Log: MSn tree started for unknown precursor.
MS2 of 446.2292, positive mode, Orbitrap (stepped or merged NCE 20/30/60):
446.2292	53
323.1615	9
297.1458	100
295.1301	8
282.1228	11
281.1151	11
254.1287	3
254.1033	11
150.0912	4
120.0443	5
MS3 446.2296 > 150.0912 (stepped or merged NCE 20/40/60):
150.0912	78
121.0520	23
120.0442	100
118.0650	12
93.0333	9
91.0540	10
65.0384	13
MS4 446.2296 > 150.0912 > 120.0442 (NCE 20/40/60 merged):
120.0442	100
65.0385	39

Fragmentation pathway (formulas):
C24H28N7O2+ -(C15H16N6O)-> C9H12NO+ -(C2H6)-> C7H6NO+
Adduct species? [M+H]+. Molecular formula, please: C24H27N7O2. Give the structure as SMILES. COc1cccc(Nc2nc(N3CCN(c4ccccc4OC)CC3)nc3c2cnn3C)c1.
